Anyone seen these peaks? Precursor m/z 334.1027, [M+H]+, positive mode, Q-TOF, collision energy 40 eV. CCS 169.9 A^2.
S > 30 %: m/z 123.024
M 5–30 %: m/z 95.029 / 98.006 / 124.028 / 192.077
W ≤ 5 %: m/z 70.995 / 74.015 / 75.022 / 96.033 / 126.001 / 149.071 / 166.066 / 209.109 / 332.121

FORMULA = C16H16FN3O2S
SMILES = O=C(Cc1cscn1)N1CCN(C(=O)c2ccc(F)cc2)CC1
